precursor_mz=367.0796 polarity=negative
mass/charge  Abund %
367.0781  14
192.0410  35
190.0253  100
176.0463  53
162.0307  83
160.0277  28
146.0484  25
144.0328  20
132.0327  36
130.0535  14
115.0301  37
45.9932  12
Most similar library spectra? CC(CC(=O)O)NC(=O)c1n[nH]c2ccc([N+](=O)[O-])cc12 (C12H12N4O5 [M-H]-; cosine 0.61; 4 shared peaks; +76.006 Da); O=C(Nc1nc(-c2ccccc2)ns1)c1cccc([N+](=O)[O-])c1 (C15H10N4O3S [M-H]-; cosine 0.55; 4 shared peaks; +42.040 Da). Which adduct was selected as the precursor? [M-H]-. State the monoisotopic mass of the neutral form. 368.0869. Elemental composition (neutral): C16H12N6O5. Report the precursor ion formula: C16H11N6O5-. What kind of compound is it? Benzimidazoles. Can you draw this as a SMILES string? O=[N+]([O-])c1ccc2nc(COCc3nc4ccc([N+](=O)[O-])cc4[nH]3)[nH]c2c1. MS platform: Orbitrap ID-X, MSn scans merged into one pseudo-MS2. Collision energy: stepped or merged NCE 20/30/40/60.
